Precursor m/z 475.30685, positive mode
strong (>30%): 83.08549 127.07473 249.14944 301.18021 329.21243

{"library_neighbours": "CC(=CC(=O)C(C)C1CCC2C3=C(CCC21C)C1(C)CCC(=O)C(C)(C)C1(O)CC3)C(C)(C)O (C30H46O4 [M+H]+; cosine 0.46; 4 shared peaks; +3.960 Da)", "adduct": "[M+H-2H2O]+", "formula": "C28H46O8", "fragments": "329.21243 C21H29O3+, 301.18021 C19H25O3+, 249.14944 C15H21O3+", "class": "Bile acids, alcohols and derivatives", "np_class": "Terpenoids > Steroids", "smiles": "CC(CC(O)C(C)(O)C1CCC2(O)C3=CC(=O)C4CC(O)C(O)CC4(C)C3CCC12C)C(C)(O)CO", "reported_from": "Chenopodium quinoa", "instrument": "Orbitrap ID-X", "collision_energy": "30% (normalized)"}
